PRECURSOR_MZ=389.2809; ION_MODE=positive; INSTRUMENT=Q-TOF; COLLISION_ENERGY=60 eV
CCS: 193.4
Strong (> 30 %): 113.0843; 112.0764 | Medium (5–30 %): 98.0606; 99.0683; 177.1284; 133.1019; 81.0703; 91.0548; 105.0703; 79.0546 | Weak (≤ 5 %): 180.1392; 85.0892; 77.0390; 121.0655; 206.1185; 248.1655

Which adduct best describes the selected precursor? [M+H]+
Assigned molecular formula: C23H36N2O3
Which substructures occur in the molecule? amide, tertiary amine, benzene ring
Structure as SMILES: CC(Oc1cccc(C(C)(C)C)c1)C(=O)N1CCN(C)C2(CCOCC2)CC1
